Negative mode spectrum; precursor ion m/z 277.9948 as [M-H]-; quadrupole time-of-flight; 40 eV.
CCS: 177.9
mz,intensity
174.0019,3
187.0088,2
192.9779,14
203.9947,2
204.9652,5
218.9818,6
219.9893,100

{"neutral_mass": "279.0024", "precursor_ion": "C12H8NO3S2-", "fragments": "219.9893 C10H6NOS2-; 218.9818 C10H5NOS2-; 204.9652 C9H3NOS2-", "formula": "C12H9NO3S2", "rdbe": "9", "groups": "carboxylic acid, benzene ring, thiophene, thiazole", "smiles": "Cc1nc2c(cc(OCC(=O)O)c3ccsc32)s1"}
